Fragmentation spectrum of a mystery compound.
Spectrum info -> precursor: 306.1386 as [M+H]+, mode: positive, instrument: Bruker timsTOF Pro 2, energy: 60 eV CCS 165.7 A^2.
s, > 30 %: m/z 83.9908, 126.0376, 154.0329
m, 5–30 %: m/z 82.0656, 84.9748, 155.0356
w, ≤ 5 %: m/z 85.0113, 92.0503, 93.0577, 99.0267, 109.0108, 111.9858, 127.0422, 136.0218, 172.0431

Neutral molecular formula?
C14H19N5OS
Assigned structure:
CC(C)c1nc(C(=O)N2CCC(n3ccnn3)CC2)cs1
